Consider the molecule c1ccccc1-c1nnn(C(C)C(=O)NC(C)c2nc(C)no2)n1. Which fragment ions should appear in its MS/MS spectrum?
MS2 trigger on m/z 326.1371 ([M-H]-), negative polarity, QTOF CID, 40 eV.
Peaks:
117.0463 (100), 145.0521 (45, C7H5N4-), 89.0395 (19), 111.0196 (8), 112.0287 (6), 139.0522 (3, C6H7N2O2-)
